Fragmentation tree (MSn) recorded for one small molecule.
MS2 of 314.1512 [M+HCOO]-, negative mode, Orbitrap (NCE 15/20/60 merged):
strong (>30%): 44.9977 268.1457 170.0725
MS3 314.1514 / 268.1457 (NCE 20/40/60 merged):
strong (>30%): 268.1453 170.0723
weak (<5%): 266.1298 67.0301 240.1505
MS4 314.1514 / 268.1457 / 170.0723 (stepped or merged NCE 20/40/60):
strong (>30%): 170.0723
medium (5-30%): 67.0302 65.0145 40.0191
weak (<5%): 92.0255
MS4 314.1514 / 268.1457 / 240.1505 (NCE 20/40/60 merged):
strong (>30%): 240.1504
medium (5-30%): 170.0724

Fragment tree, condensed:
C17H20N3O3-, minus CH2O2 gives C16H18N3O-, minus C6H10O gives C10H8N3-
C17H20N3O3-, minus CH2O2 gives C16H18N3O-, minus CO gives C15H18N3-
FORMULA	C16H19N3O
SMILES	OC1CCCCC1Nc1ccnc(-c2ccccc2)n1
